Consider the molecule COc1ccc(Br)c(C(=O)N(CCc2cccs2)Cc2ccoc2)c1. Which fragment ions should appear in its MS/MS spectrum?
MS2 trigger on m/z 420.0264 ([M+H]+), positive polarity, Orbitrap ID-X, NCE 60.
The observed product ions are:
- over 30%: 81.033 [C5H5O+]; 212.954 [C8H6BrO2+]
- 5 to 30%: 53.038 [C4H5+]; 78.046 [C6H6+]; 111.025 [C6H7S+]; 124.051; 169.935 [C6H3BrO+]
- up to 5%: 95.048 [C6H7O+]; 108.044 [C6H6NO+]; 172.959 [C6H6BrO+]; 182.954; 202.969
